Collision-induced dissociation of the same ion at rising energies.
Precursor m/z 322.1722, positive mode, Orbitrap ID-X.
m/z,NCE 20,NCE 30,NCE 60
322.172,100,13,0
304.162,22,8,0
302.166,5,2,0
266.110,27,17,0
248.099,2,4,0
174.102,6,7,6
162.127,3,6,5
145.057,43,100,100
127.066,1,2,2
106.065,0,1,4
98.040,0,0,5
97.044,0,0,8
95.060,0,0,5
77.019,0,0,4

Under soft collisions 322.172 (C17H22F2N3O+) leads; under hard collisions 145.057 (C6H7F2N2+) leads.
- Anyone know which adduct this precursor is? [M+H]+
- Fragment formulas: 304.162 C17H20F2N3+; 266.110 C13H14F2N3O+; 145.057 C6H7F2N2+
- Which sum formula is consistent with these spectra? C17H21F2N3O
- Elucidated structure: CCC(C)c1ccc(NC(=O)Cn2nc(C(F)F)cc2C)cc1
- Name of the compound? N-(4-sec-butylphenyl)-2-[3-(difluoromethyl)-5-methyl-1H-pyrazol-1-yl]acetamide
